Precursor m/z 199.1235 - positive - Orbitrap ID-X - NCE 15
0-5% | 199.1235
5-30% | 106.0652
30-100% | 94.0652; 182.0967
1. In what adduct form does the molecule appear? [M+H]+
2. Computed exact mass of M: 198.1157
3. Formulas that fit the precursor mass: C13H14N2 (+2.7 ppm), C10H15FN2O (-3.1 ppm)
4. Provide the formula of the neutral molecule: C13H14N2
5. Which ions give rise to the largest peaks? 182.0967 C13H12N+, 106.0652 C7H8N+, 94.0652 C6H8N+
6. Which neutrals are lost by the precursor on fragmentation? H3N (ammonia) to 182.0967
7. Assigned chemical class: Amines
8. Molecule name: Lanicemine
9. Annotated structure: NC(Cc1ccccn1)c1ccccc1
